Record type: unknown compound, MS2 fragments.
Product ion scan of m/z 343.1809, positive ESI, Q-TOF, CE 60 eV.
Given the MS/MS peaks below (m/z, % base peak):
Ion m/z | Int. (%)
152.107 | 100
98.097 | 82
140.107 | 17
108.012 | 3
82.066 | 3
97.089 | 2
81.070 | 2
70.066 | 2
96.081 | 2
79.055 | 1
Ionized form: [M+H]+. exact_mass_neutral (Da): 342.1726. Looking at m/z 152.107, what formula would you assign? C9H14NO+. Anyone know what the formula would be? C15H26N4O3S. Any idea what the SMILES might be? C1CCN(C(=O)CCNS(C)(=O)=O)C(Cn2nc(C)cc2C)C1.
